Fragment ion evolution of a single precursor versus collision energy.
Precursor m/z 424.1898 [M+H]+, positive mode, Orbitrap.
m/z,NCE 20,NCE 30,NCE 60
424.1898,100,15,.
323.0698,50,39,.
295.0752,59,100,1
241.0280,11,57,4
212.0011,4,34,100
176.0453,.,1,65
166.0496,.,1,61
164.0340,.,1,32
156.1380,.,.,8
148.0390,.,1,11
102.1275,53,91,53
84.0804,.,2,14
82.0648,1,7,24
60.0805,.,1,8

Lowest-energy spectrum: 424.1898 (C20H30N3O5S+) on top. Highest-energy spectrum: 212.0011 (C8H6NO4S+) on top.
fragments	323.0698 C14H15N2O5S+, 295.0752 C13H15N2O4S+, 241.0280 C9H9N2O4S+, 212.0011 C8H6NO4S+, 148.0390 C8H6NO2+, 102.1275 C6H16N+, 84.0804 C5H10N+, 82.0648 C5H8N+
formula	C20H29N3O5S
smiles	CCCN(CCC)C(=O)C1CCN(S(=O)(=O)c2ccc3c(c2)NC(=O)CO3)CC1
